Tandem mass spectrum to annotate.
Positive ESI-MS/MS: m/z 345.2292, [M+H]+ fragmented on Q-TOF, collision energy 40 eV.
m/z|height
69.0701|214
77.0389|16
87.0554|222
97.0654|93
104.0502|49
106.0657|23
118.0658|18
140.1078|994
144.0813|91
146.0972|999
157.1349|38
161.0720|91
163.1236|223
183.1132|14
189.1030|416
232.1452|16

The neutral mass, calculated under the [M+H]+ assumption, is 345.2292 - 1.0073 = 344.2219 Da.
Neutral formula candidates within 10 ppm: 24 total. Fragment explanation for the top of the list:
C19H28N4O2 +2.0 ppm, 100%
C9H26F2N10O2 +3.2 ppm, 63%
C12H25FN10O +6.5 ppm, 83%
Most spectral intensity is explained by C19H28N4O2; it sits at +2.0 ppm with RDBE 8.
Candidate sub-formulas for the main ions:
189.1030 C11H13N2O+, loss of C8H16N2O
163.1236 C10H15N2+, loss of C9H14N2O2
146.0972 C10H12N+, loss of C9H17N3O2
140.1078 C8H14NO+, loss of C11H15N3O
87.0554 C3H7N2O+, loss of C16H22N2O
Suggested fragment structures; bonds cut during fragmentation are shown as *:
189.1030 *C(=O)NC1CCN(c2ccccc2)C1
163.1236 *NC1CCN(c2ccccc2)C1
146.0972 *C1CCN(c2ccccc2)C1
140.1078 *CCNC(=O)C1CCCC1
So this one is N-(2-{[(1-phenylpyrrolidin-3-yl)carbamoyl]amino}ethyl)cyclopentanecarboxamide, C19H28N4O2, with SMILES O=C(NCCNC(=O)C1CCCC1)NC1CCN(c2ccccc2)C1.
